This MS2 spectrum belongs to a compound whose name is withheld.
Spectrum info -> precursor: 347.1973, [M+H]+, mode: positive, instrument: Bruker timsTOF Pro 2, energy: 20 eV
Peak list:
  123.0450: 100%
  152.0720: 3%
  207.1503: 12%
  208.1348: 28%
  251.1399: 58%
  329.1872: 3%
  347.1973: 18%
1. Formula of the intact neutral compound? C19H26N2O4
2. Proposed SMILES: O=C(NCC(NC(=O)c1oc(C)cc1C)C(C)C)c1oc(C)cc1C
